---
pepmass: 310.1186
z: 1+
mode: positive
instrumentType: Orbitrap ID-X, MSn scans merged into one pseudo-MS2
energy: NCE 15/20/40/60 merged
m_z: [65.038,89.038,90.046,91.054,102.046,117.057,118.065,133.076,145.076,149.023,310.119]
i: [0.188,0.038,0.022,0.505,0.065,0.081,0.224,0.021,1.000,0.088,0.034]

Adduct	[M+H]+
Candidate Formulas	C17H15N3O3 (-0.1 ppm), C9H19N5O5S (+2.1 ppm), C11H16N7O2P (+3.3 ppm); 20 CHNOPSFCl formulas within 5 ppm
Formula	C17H15N3O3
Fragments	145.076 C9H9N2+, 118.065 C8H8N+, 91.054 C7H7+
Smiles	O=C(NCc1nn(C)c2ccccc12)c1ccc2c(c1)OCO2
